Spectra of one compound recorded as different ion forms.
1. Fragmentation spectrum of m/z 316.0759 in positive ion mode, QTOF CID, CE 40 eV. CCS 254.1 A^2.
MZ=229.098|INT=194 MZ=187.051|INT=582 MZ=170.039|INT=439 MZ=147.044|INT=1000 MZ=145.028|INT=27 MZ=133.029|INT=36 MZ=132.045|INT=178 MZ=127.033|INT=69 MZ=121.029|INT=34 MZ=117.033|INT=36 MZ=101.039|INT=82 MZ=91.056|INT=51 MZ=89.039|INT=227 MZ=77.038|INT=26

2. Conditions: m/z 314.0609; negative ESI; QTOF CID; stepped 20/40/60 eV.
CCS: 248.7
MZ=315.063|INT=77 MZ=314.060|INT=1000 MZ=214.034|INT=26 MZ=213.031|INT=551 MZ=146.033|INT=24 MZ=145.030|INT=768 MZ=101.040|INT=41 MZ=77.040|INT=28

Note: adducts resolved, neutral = 315.0686 from 316.0759 as [M+H]+, 315.0682 from 314.0609 as [M-H]-.
FORMULA	C15H13N3O3S
FRAGMENTS	from the [M+H]+ precursor, 170.039 C6H8N3OS+, 147.044 C9H7O2+, 127.033 C5H7N2S+, 117.033 C8H5O+, 101.039 C8H5+
SMILES	CC(C)c1nnc(NC(=O)c2cc(=O)c3ccccc3o2)s1
